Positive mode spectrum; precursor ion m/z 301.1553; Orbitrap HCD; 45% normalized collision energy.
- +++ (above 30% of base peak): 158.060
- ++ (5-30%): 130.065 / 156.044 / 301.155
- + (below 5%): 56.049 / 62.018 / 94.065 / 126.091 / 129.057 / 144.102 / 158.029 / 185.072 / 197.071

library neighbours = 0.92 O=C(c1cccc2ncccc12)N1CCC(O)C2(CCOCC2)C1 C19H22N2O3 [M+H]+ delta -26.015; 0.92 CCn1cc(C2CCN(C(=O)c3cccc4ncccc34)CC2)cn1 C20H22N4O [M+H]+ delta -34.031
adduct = [M+H]+
formula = C17H20N2O3
smiles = COCC1(O)CCN(C(=O)c2cccc3cnccc23)CC1
